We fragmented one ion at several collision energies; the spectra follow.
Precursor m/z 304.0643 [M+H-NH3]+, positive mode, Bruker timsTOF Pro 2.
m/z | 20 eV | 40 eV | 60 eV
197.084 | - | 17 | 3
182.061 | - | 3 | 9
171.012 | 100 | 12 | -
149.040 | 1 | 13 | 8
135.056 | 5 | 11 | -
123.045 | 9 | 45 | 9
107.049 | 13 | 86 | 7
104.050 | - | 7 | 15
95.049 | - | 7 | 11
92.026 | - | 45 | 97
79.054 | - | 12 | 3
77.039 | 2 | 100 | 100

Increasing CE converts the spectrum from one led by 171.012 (C7H7O3S+) to one led by 77.039 (C6H5+).
formula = C15H16N2O4S
smiles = COc1ccc(S(=O)(=O)N(C)c2ccccc2C(N)=O)cc1
